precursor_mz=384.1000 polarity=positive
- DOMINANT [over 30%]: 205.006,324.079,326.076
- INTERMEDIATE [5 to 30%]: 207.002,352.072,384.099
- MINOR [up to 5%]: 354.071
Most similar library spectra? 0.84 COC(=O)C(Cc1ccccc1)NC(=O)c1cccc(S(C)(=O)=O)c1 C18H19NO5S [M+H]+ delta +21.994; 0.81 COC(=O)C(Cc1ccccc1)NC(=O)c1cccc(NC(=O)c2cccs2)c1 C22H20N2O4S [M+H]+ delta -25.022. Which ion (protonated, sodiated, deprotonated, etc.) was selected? [M+H]+. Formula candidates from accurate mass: C10H23ClFN3O7S (-0.5 ppm), C21H18ClNO4 (+0.8 ppm), C14H15ClF5N5 (-2.3 ppm), C22H19ClFNS (+4.3 ppm); 152 CHNOPSFCl formulas within 10 ppm. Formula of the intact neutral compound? C21H18ClNO4. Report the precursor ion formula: C21H19ClNO4+. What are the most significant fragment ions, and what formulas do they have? 352.072 C20H15ClNO3+, 324.079 C19H15ClNO2+, 205.006 C11H6ClO2+. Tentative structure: COC(=O)C(Cc1ccccc1)NC(=O)c1ccc(-c2ccccc2Cl)o1. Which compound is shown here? methyl (2S)-2-{[5-(2-chlorophenyl)furan-2-yl]formamido}-3-phenylpropanoate. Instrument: Bruker timsTOF Pro 2. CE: 20 eV. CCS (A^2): 183.3.
